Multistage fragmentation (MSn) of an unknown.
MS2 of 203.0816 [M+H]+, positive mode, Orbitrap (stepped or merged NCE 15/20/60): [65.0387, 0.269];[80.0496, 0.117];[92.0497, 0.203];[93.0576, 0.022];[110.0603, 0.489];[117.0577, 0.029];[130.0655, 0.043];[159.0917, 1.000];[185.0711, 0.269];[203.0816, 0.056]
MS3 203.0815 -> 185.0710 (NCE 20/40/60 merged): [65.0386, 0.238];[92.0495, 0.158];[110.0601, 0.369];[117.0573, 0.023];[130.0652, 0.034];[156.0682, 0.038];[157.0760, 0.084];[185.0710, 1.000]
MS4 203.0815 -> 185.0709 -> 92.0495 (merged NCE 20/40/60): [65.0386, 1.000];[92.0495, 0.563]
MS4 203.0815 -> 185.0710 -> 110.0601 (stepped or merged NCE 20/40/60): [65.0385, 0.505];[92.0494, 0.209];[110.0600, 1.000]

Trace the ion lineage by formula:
C11H11N2O2+ -(H2O)-> C11H9N2O+ -(C5H3NO)-> C6H6N+
C11H11N2O2+ -(H2O)-> C11H9N2O+ -(C5HN)-> C6H8NO+
1. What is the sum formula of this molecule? C11H10N2O2
2. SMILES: O=C(O)c1cccn1Cc1ccccn1
